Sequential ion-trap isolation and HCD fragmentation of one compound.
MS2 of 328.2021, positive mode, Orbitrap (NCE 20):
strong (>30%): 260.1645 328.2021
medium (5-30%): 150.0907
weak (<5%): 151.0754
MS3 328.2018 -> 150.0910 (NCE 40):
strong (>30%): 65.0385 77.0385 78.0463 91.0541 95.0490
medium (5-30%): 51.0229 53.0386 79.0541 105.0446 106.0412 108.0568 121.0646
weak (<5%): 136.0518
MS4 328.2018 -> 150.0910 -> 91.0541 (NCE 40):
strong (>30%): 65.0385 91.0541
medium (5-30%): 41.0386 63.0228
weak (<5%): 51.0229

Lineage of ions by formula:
C19H26N3O2+ -(C10H14N2O)-> C9H12NO+ -(C2H5NO)-> C7H7+
adduct	[M+H]+
formula	C19H25N3O2
smiles	COc1cc(CN2C3CCC2CC(n2cccn2)C3)cc(OC)c1
